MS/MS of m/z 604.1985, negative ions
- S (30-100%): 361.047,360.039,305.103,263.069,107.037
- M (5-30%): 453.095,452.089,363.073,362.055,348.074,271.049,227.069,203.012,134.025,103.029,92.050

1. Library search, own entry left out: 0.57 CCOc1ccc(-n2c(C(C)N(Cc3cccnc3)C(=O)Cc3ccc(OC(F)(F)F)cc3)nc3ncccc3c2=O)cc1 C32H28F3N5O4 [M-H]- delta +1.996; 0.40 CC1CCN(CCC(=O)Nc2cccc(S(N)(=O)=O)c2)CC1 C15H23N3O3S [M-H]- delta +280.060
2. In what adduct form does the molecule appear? [M-H]-
3. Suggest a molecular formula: C32H27F4N5O3
4. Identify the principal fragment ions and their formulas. 271.049 C15H6F3N2-; 92.050 C6H6N-
5. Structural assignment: CCOc1ccc(-n2c(C(C)N(Cc3cccnc3)C(=O)Cc3ccc(F)c(C(F)(F)F)c3)nc3ncccc3c2=O)cc1
6. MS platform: Orbitrap ID-X
7. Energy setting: NCE 60%
